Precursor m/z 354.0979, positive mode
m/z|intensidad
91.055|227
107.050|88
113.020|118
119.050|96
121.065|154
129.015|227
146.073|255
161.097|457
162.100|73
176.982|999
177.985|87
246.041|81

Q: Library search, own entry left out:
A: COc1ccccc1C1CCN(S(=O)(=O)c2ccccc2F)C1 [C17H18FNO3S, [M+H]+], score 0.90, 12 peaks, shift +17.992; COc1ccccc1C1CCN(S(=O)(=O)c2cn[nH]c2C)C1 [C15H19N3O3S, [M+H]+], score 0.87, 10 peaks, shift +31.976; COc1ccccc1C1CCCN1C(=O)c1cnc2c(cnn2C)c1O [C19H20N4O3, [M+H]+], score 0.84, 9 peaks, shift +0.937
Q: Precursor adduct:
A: [M+H]+
Q: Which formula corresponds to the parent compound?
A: C17H17F2NO3S
Q: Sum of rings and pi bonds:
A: 9
Q: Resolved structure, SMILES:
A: COc1ccccc1C1CCN(S(=O)(=O)c2c(F)cccc2F)C1
Q: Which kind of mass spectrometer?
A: Bruker timsTOF Pro 2
Q: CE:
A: 40 eV
Q: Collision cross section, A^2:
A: 168.6
